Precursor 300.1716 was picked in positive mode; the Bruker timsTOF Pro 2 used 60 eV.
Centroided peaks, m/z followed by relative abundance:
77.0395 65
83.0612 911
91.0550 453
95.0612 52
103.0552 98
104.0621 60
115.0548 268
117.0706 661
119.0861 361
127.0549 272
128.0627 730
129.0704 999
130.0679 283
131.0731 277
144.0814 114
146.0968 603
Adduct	[M+H]+
Formula	C17H21N3O2
Smiles	Cc1cnn(CCC(=O)N2CCc3ccccc3C2CO)c1
